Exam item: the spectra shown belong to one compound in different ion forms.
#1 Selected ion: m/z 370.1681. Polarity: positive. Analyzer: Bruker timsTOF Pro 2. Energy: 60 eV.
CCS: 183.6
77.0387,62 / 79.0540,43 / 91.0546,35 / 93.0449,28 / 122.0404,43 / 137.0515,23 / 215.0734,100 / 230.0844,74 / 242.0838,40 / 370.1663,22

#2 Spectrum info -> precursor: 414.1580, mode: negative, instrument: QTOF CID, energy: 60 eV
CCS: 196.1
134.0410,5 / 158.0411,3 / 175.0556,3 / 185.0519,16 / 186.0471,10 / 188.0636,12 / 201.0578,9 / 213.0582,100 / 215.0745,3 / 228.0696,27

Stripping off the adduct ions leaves 369.1608 from 370.1681 as [M+H]+, 369.1598 from 414.1580 as [M+HCOO]-.
Formula	C19H20FN5O2
Fragments	from the [M+HCOO]- precursor, 228.0696 C11H7FN5-; 215.0745 C11H8FN4-; 213.0582 C11H6FN4-
Smiles	OC1C2CC(CNc3ccc4nnc(-c5ccc(F)cc5)n4n3)C(C2)C1O
